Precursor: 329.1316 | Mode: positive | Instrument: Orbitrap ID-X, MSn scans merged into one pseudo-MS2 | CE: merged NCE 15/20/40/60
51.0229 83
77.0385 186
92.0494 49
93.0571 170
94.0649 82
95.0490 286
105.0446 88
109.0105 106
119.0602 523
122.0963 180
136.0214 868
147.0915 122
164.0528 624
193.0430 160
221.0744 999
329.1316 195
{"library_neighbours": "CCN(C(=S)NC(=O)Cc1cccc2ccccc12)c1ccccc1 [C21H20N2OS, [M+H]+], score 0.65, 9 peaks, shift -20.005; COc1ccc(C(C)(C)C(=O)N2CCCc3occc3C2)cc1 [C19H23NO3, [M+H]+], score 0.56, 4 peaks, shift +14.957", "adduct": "[M+H]+", "neutral_mass": "328.1245", "candidate_formulas": "C18H20N2O2S (-0.7 ppm), C13H21ClN6S (+1.9 ppm), C12H23Cl2FN4O (+3.1 ppm), C20H21ClO2 (+4.0 ppm); 28 CHNOPSFCl formulas within 5 ppm", "formula": "C18H20N2O2S", "fragments": "221.0744 C11H13N2OS+, 164.0528 C9H10NS+, 136.0214 C7H6NS+", "diagnostic_ions": "77.0385 = phenyl", "smiles": "CCN(C(=S)NC(=O)COc1ccc(C)cc1)c1ccccc1", "name": "N-[ethyl(phenyl)carbamothioyl]-2-(4-methylphenoxy)acetamide"}
